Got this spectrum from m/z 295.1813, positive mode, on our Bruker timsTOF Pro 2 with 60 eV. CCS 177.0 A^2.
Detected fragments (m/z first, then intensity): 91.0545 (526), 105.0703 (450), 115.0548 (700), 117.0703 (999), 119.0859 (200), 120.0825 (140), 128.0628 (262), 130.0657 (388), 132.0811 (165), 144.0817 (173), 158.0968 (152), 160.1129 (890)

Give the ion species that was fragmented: [M+H]+. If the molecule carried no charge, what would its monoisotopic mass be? 294.1732. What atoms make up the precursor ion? C19H23N2O+. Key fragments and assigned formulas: 160.1129 C11H14N+, 130.0657 C9H8N+, 128.0628 C10H8+, 119.0859 C9H11+, 117.0703 C9H9+, 115.0548 C9H7+, 105.0703 C8H9+, 91.0545 C7H7+. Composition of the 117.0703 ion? C9H9+. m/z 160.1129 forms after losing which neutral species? C8H9NO. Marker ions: 91.0545 = benzyl/tropylium. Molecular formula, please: C19H22N2O. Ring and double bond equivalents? 10. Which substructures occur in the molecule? amide; tertiary amine; benzene ring. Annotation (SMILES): Cc1ccc(NC(=O)C(C)N2CCc3ccccc3C2)cc1. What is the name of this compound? N-(4-methylphenyl)-2-(1,2,3,4-tetrahydroisoquinolin-2-yl)propanamide.
